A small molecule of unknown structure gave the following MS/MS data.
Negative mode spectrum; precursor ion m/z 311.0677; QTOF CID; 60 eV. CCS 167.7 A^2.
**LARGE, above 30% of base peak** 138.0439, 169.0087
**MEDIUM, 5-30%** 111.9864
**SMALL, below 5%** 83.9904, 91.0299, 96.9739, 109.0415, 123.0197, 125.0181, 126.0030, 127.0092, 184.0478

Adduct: [M-H]-. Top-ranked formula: C14H14F2N2O2S. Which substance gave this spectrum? 6-({[(3,4-difluorophenyl)methyl]sulfanyl}methyl)-1,3-dimethyl-1,2,3,4-tetrahydropyrimidine-2,4-dione. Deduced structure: n1(C)c(=O)cc(CSCc2ccc(F)c(F)c2)n(C)c1=O.
